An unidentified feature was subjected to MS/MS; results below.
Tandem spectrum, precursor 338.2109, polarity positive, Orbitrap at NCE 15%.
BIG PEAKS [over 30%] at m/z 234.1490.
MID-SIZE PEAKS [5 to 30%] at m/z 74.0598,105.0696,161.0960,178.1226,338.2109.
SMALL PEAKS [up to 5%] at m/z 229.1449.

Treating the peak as [M+H]+ leaves a neutral of 338.2109 - 1.0073 = 337.2036 Da.
Only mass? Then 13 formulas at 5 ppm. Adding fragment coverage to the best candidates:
C17H28ClN5 +0.9 ppm, 94%
C22H27NO2 -1.6 ppm, 100%
C15H27N7S -3.7 ppm, 76%
With C22H27NO2, the peak at m/z 74.0598 becomes C3H8NO+; with C17H28ClN5 it stays unassigned.
C22H27NO2 is favoured by the fragmentation data (-1.6 ppm; RDBE 10).
Fragment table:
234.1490 C14H20NO2+, loss of C8H8
178.1226 C11H16NO+, loss of C11H12O
161.0960 C11H13O+, loss of C11H15NO
105.0696 C8H9+, loss of C14H19NO2
74.0598 C3H8NO+, loss of C19H20O
Product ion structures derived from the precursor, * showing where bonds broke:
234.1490 *N(C(=O)CC)C1CCc2c(cccc2OC)C1
178.1226 *N(C(=O)CC)C(C)c1ccccc1
161.0960 *C1CCc2c(cccc2OC)C1
105.0696 *C(C)c1ccccc1
Result: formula C22H27NO2, SMILES C(=O)(CC)N(C1CCc2c(cccc2OC)C1)C(C)c1ccccc1
FYI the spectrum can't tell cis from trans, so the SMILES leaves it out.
